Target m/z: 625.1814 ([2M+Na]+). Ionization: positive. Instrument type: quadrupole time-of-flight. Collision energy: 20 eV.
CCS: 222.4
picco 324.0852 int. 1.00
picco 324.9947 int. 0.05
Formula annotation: C14H17F2NO2S
